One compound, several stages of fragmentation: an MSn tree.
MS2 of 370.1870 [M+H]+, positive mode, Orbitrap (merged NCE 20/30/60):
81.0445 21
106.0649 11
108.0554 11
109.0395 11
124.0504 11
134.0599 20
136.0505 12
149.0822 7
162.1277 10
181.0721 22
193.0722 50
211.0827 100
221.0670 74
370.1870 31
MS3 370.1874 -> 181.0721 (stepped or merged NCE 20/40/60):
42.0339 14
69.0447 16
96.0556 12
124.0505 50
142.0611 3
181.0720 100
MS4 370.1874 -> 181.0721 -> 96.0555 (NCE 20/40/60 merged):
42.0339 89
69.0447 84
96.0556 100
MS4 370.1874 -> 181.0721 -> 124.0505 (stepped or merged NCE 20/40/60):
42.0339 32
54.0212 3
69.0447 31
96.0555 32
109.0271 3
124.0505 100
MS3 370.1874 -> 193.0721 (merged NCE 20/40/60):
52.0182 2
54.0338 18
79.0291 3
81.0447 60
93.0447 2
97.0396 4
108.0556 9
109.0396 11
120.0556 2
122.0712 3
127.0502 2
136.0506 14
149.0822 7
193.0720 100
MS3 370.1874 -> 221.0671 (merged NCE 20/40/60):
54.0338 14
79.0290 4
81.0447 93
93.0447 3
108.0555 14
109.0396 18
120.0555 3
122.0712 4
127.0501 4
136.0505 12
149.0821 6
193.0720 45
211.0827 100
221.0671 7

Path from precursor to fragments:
C19H24N5O3+ -(C12H15NO)-> C7H9N4O2+ -(C2H3NO)-> C5H6N3O+
C19H24N5O3+ -(C11H15NO)-> C8H9N4O2+
C19H24N5O3+ -(C10H15N)-> C9H9N4O3+
FORMULA: C19H23N5O3
SMILES: CCC(C)c1ccc(NC(=O)Cn2cnc3c2c(=O)n(C)c(=O)n3C)cc1
